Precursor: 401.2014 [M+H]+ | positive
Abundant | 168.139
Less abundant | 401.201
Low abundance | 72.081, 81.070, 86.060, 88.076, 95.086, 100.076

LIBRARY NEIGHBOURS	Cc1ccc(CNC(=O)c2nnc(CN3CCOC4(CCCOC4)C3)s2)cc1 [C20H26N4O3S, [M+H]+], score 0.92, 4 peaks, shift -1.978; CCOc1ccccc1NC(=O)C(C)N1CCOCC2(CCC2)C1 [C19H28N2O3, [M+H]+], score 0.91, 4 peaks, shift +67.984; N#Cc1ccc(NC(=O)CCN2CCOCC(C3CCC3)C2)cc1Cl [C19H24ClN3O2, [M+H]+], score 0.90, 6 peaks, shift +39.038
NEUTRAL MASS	400.1933
FORMULA	C21H28N4O2S
PRECURSOR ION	C21H29N4O2S+
FRAGMENTS	168.139 C10H18NO+; 72.081 C4H10N+
SMILES	Cc1ccc(CNC(=O)c2nnc(CN3CCOCC4(CCCC4)C3)s2)cc1
INSTRUMENT	Bruker timsTOF Pro 2
COLLISION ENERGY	20/40/60 eV combined
CCS	208.8
